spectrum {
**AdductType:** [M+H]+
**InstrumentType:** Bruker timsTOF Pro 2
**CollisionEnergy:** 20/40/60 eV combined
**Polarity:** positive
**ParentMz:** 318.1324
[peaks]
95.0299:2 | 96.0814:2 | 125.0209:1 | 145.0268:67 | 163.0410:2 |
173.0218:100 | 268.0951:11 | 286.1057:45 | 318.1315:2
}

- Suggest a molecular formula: C15H18F3NO3
- Label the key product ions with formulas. 286.1057 C14H15F3NO2+; 268.0951 C14H13F3NO+; 173.0218 C8H4F3O+; 145.0268 C7H4F3+
- What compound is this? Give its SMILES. COC1(CO)CCN(C(=O)c2cccc(C(F)(F)F)c2)CC1
